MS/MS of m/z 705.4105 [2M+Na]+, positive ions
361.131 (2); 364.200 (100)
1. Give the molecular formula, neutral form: C20H27N3O2
2. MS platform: Bruker timsTOF Pro 2
3. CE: 40 eV
4. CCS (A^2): 257.7
